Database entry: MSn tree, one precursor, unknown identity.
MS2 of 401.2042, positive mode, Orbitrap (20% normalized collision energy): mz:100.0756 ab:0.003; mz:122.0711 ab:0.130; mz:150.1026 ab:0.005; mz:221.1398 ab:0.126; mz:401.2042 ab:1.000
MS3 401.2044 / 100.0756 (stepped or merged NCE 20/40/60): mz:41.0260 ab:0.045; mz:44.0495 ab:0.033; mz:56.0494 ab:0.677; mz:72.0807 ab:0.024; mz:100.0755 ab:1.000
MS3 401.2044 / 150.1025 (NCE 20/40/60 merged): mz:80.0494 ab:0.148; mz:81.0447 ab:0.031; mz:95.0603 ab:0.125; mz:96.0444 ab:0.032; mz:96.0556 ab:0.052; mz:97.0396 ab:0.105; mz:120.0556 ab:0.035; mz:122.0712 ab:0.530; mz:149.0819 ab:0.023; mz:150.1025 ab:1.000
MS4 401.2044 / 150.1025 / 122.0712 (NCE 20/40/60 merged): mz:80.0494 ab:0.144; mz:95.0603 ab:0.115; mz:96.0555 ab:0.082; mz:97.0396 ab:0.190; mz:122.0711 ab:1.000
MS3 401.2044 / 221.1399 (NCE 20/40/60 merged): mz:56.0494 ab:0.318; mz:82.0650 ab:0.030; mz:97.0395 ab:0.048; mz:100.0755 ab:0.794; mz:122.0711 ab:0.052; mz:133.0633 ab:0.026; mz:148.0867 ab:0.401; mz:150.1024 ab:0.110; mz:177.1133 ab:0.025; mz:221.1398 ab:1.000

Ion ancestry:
C18H25N8O3+, minus C13H15N7O2 gives C5H10NO+
C18H25N8O3+, minus C10H13N5O3 gives C8H12N3+, minus C2H4 gives C6H8N3+
C18H25N8O3+, minus C7H8N4O2 gives C11H17N4O+
- Which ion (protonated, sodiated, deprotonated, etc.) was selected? [M+H]+
- Formula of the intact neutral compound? C18H24N8O3
- Proposed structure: Cn1c(=O)c2c(ncn2CC(O)CN2CCN(c3ncccn3)CC2)n(C)c1=O
